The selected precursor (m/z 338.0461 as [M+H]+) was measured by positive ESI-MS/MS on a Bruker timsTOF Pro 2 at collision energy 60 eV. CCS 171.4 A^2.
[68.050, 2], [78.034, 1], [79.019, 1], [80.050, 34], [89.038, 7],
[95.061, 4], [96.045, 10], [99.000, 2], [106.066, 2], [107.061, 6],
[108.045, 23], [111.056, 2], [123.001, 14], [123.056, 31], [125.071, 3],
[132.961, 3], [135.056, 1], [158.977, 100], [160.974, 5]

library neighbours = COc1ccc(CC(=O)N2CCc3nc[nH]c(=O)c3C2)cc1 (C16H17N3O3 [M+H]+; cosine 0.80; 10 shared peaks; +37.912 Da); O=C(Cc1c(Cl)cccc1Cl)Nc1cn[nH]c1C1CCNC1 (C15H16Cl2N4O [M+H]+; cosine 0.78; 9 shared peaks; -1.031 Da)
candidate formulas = C15H13Cl2N3O2 (+1.0 ppm), C8H13Cl2N9S (-1.0 ppm), C13H11F4NO3S (-2.2 ppm), C10H7N7O7 (-5.6 ppm); 105 CHNOPSFCl formulas within 10 ppm
formula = C15H13Cl2N3O2
fragments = 158.977 C7H5Cl2+, 123.056 C6H7N2O+, 123.001 C7H4Cl+, 108.045 C6H6NO+, 107.061 C6H7N2+, 96.045 C5H6NO+, 89.038 C7H5+, 80.050 C5H6N+
smiles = O=C(Cc1cccc(Cl)c1Cl)N1CCc2nc[nH]c(=O)c2C1
